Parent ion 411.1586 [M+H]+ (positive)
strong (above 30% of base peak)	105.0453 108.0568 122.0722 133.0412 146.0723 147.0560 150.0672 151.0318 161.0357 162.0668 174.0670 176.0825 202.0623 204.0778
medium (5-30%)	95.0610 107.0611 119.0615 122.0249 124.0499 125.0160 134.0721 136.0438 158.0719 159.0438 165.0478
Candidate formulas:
C22H23ClN4O2 (+0.9 ppm), C14H29F3N2O4S2 (-1.9 ppm), C15H20ClFN10O (+4.7 ppm), C19H29ClF2O3S (+4.7 ppm); 166 CHNOPSFCl formulas within 10 ppm
Anyone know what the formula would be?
C22H23ClN4O2
Note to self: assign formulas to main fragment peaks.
176.0825 C9H10N3O+, 174.0670 C9H8N3O+, 151.0318 C9H8Cl+, 147.0560 C8H7N2O+, 105.0453 C6H5N2+
Groups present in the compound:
amide; benzene ring; pyridine; piperidine; pyrazole; aryl chloride
What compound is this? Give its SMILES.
Cn1cc(-n2cc(C(=O)N3CCC(C)(c4cccc(Cl)c4)CC3)ccc2=O)cn1
MS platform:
Bruker timsTOF Pro 2
CE:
60 eV
CCS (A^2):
196.7
